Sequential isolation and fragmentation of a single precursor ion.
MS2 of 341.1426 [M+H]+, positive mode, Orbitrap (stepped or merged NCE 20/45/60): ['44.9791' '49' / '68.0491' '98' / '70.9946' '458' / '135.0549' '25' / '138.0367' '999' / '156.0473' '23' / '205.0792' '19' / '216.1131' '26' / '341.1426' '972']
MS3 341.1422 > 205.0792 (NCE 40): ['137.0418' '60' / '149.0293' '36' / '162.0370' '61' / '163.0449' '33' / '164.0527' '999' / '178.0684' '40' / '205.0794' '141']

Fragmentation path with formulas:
C18H21N4OS+ -(C7H8N2O)-> C11H13N2S+
What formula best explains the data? C18H20N4OS. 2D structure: c1ccc2oc(N3CCN(Cc4csc(C5CC5)n4)CC3)nc2c1.
